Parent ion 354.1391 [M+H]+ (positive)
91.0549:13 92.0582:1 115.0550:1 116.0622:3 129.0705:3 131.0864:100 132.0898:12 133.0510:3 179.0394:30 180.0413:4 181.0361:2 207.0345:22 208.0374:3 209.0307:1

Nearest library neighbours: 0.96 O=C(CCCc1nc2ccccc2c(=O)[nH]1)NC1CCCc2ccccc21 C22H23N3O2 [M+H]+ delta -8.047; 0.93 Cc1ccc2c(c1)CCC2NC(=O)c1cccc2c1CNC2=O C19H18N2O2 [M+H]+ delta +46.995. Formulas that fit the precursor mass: C15H26ClFNO3P (-1.3 ppm), C18H19N5OS (+2.2 ppm), C10H15F4N9O (-4.9 ppm), C20H17F2N3O (-6.1 ppm); 67 CHNOPSFCl formulas within 10 ppm. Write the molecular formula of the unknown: C18H19N5OS. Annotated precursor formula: C18H20N5OS+. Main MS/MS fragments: 207.0345 C8H7N4OS+; 179.0394 C7H7N4S+; 131.0864 C10H11+; 129.0705 C10H9+; 91.0549 C7H7+. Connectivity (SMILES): c12ccccc1CCCC2NC(=O)CSc1ncnc2c1cnn2C. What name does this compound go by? 2-({1-methyl-1H-pyrazolo[3,4-d]pyrimidin-4-yl}sulfanyl)-N-(1,2,3,4-tetrahydronaphthalen-1-yl)acetamide. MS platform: Bruker timsTOF Pro 2. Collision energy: 40 eV. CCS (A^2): 188.4.
